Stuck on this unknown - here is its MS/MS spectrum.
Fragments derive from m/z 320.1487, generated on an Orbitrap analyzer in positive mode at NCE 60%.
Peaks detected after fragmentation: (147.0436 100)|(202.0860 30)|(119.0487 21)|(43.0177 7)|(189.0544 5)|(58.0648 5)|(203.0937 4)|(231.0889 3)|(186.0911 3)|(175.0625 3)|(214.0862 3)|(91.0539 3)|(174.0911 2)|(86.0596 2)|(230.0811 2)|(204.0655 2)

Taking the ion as [M+H]+, the neutral mass is 320.1487 - 1.0073 = 319.1414 Da.
Formula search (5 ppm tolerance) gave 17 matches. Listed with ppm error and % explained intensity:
C11H22N5O4P +1.5 ppm, 45%
C17H21NO5 -1.7 ppm, 100%
C10H18FN7O4 +3.1 ppm, 49%
Formula C17H21NO5 matches the most product ion signal (-1.7 ppm, 8 rings plus double bonds).
Diagnostic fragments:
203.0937 C12H13NO2+, loss of C5H9O3
202.0860 C12H12NO2+, loss of C5H10O3
189.0544 C11H9O3+, loss of C6H13NO2
147.0436 C9H7O2+, loss of C8H15NO3
119.0487 C8H7O+, loss of C9H15NO4
58.0648 C3H8N+, loss of C14H14O5
43.0177 C2H3O+, loss of C15H19NO4
Fragment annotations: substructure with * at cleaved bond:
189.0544 *C(O)=C(C(C)=O)C(*)c1ccc(O)cc1
Name: 4-acetyl-1-(3-ethoxypropyl)-3-hydroxy-5-(4-hydroxyphenyl)-1,5-dihydro-2H-pyrrol-2-one; Formula: C17H21NO5; SMILES: O=C1C(O)=C(C(C)=O)C(c2ccc(O)cc2)N1CCCOCC
